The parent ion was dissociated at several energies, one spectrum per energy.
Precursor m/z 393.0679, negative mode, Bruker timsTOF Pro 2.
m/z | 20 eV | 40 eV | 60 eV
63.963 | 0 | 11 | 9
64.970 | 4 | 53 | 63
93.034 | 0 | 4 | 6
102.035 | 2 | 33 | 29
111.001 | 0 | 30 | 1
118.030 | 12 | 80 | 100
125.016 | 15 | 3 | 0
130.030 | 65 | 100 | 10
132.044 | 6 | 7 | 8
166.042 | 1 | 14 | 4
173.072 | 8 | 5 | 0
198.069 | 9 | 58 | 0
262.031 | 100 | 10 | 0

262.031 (C10H13ClNO3S-) is most intense at low collision energy but is overtaken by 118.030 (C7H4NO-) at high collision energy.
{"adduct": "[M-H]-", "fragments": "262.031 C10H13ClNO3S-, 198.069 C10H13ClNO-, 166.042 C9H9ClN-, 130.030 C8H4NO-, 125.016 C7H6Cl-, 118.030 C7H4NO-, 111.001 C6H4Cl-, 102.035 C7H4N-", "formula": "C18H19ClN2O4S", "smiles": "O=S(=O)(Cc1noc2ccccc12)N(CCCO)Cc1cccc(Cl)c1", "name": "1-(1,2-benzoxazol-3-yl)-N-[(3-chlorophenyl)methyl]-N-(3-hydroxypropyl)methanesulfonamide"}
